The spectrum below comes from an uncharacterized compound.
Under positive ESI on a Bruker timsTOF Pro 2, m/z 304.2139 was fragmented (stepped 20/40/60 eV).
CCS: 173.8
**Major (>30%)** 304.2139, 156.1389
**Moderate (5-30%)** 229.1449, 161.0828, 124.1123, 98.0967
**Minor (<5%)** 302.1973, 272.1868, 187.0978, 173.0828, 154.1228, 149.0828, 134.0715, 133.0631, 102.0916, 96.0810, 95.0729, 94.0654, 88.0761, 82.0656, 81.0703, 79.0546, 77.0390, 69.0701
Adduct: [M+H]+
Neutral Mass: 303.2059
Precursor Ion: C16H26N5O+
Fragments: 229.1449 C13H17N4+, 161.0828 C8H9N4+, 156.1389 C9H18NO+, 124.1123 C8H14N+, 98.0967 C6H12N+
Formula: C16H25N5O
Rdbe: 7
Groups: methoxy; tertiary amine; aniline nitrogen; nitrile; piperidine
Name: 3-({[1-(2-methoxyethyl)piperidin-4-yl]methyl}amino)-5,6-dimethylpyridazine-4-carbonitrile
Smiles: O(C)CCN1CCC(CNc2nnc(C)c(C)c2C#N)CC1
